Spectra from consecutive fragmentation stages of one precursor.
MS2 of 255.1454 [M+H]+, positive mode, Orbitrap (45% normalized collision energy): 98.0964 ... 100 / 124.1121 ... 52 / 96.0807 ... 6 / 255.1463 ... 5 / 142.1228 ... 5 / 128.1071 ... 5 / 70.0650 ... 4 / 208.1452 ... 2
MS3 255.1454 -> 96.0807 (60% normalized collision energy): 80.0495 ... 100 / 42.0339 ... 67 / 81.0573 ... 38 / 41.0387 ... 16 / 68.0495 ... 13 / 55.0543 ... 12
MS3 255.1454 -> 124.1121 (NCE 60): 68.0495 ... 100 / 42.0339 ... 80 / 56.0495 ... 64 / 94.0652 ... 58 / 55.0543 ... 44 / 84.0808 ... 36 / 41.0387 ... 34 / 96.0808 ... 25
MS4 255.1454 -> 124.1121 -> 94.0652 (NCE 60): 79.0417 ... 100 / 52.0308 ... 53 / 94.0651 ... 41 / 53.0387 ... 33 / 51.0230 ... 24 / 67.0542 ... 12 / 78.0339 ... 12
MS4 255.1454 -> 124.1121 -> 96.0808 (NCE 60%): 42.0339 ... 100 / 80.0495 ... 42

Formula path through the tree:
C11H19N4O3+ -(C5H9N3O3)-> C6H10N+
C11H19N4O3+ -(C3H5N3O3)-> C8H14N+ -(C2H6)-> C6H8N+
C11H19N4O3+ -(C3H5N3O3)-> C8H14N+ -(C2H4)-> C6H10N+
FORMULA	C11H18N4O3
SMILES	O=[N+]([O-])c1nccn1CC(O)CN1CCCCC1
NAME	Pimonidazole
